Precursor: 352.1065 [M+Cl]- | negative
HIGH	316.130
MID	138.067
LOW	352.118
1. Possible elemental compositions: C11H20ClN7O2 (+1.3 ppm), C16H19N3O4 (-1.4 ppm), C9H16FN9O3 (+3.4 ppm); 19 CHNOPSFCl formulas within 5 ppm
2. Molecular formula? C16H19N3O4
3. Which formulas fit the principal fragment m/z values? 316.130 C16H18N3O4-, 138.067 C6H8N3O-
4. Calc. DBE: 9
5. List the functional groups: amide, methoxy, benzene ring, pyrimidine
6. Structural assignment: COc1ccc(CC(=O)NCc2nc(=O)cc(C)[nH]2)cc1OC
7. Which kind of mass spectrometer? Orbitrap ID-X
8. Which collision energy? NCE 15%
